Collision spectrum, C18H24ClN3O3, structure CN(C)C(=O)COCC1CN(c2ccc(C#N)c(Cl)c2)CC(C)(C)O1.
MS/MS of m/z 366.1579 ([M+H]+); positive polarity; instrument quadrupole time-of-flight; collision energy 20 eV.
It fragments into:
(86.0611 | 12) <C4H8NO+> | (104.0713 | 17) <C4H10NO2+> | (130.0867 | 3) <C6H12NO2+> | (142.0870 | 17) <C7H12NO2+> | (160.0978 | 3) <C7H14NO3+> | (191.0380 | 36) <C10H8ClN2+> | (203.0377 | 4) <C11H8ClN2+> | (219.0694 | 10) <C12H12ClN2+> | (245.0850 | 17) <C14H14ClN2+> | (263.0955 | 10) <C14H16ClN2O+> | (294.1012 | 49) <C14H17ClN3O2+> | (348.1484 | 5) <C18H23ClN3O2+> | (366.1587 | 100) <C18H25ClN3O3+>
